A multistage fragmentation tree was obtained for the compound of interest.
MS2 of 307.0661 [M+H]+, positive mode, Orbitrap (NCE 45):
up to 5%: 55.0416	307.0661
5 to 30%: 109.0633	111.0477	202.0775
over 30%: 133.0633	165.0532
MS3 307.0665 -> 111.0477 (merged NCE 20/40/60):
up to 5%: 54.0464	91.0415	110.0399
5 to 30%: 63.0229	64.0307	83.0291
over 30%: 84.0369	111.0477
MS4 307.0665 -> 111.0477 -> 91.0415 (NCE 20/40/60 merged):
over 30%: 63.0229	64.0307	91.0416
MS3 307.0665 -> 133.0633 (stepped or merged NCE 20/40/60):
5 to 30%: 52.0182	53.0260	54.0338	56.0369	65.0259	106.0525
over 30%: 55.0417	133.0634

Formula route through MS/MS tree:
C13H12FN4O2S+ -(C6H5FNO2S)-> C7H7N3+
1. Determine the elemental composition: C13H11FN4O2S
2. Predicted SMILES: Cc1nnc2ccc(S(=O)(=O)Nc3ccc(F)cc3)cn12
